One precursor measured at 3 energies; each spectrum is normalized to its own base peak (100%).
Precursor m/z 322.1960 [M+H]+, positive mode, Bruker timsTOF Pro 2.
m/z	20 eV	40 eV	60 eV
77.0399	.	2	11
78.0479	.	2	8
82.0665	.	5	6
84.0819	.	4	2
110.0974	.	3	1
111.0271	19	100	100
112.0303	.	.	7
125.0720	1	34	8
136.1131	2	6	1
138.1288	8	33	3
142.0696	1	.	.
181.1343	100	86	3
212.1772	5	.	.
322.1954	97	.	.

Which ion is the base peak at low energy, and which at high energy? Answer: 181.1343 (C10H17N2O+) and 111.0271 (C6H7S+), respectively.
Q: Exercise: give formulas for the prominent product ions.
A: 181.1343 C10H17N2O+, 138.1288 C9H16N+, 125.0720 C6H9N2O+, 111.0271 C6H7S+, 77.0399 C6H5+
Q: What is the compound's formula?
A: C17H27N3OS
Q: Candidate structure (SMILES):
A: CN(Cc1ccc(C)s1)C(=O)NC1CCN(CC(=C)C)CC1
Q: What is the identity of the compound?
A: 3-methyl-1-[1-(2-methylprop-2-en-1-yl)piperidin-4-yl]-3-[(5-methylthiophen-2-yl)methyl]urea
